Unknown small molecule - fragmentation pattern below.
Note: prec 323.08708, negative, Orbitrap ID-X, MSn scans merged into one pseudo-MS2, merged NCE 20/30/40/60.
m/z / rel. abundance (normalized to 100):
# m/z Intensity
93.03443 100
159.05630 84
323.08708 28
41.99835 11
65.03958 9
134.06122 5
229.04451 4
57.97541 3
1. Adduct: [M-H]-
2. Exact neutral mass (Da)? 324.0932
3. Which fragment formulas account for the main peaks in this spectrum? 93.03443 C6H5O-, 65.03958 C5H5-, 41.99835 CNO-
4. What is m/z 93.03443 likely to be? C6H5O-
5. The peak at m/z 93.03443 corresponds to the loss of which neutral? C12H10N2OS
6. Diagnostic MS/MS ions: 41.99835 = cyanate
7. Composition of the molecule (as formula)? C18H16N2O2S
8. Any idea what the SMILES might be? Cc1ccc(C(=O)Nc2nc(COc3ccccc3)cs2)cc1
